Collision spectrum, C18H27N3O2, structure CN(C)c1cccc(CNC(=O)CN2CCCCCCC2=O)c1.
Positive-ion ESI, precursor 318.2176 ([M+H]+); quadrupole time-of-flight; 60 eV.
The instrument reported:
mass/charge          RA         ion
===================================
    140.108          28    C8H14NO+
    134.096           9     C9H12N+
    119.074           3      C8H9N+
    118.066           4      C8H8N+
    112.113         100     C7H14N+
     99.081           3     C6H11O+
     96.081          35     C6H10N+
     95.086           8      C7H11+
     94.066           5      C6H8N+
     91.055          10       C7H7+
     84.081           8     C5H10N+
     83.086          10      C6H11+
     81.070          12       C6H9+
     79.055           5       C6H7+
     77.039           6       C6H5+
     70.065          10      C4H8N+
     68.050           4      C4H6N+
     67.055           3       C5H7+
CCS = 173.5
